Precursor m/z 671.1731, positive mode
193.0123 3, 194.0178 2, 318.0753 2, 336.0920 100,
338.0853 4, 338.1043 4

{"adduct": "[2M+H]+", "formula": "C16H17NO5S", "instrument": "Bruker timsTOF Pro 2", "collision_energy": "20 eV", "ccs": "239.6"}
